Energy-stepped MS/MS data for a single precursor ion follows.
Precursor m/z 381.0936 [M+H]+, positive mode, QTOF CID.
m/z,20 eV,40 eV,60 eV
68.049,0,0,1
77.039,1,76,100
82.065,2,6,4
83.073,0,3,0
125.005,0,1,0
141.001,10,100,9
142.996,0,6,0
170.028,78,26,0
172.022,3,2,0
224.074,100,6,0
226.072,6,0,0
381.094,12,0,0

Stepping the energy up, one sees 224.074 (C11H14NO2S+) lose its lead to 77.039 (C6H5+).
{"fragments": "224.074 C11H14NO2S+; 170.028 C7H8NO2S+; 141.001 C6H5O2S+; 77.039 C6H5+", "formula": "C17H20N2O4S2", "smiles": "O=S(=O)(NC1CCN(S(=O)(=O)c2ccccc2)CC1)c1ccccc1", "name": "N-[1-(benzenesulfonyl)piperidin-4-yl]benzenesulfonamide"}
